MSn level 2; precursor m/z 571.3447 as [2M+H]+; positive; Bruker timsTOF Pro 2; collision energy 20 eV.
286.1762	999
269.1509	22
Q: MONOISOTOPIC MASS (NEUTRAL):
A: 285.1689
Q: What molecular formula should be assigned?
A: C13H23N3O4
